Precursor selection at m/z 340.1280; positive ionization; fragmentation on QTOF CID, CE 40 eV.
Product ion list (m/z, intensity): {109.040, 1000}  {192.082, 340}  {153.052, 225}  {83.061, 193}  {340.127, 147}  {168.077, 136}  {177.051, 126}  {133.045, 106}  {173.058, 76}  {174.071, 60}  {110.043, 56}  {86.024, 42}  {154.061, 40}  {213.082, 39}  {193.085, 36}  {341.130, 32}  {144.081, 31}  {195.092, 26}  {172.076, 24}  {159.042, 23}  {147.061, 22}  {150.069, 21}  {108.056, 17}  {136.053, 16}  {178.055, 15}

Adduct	[M+H]+
Formula	C16H16F3N3O2
Smiles	Cn1nccc1C(=O)N1CC(O)CC1c1ccccc1C(F)(F)F
Name	1-(1-methyl-1H-pyrazole-5-carbonyl)-5-[2-(trifluoromethyl)phenyl]pyrrolidin-3-ol
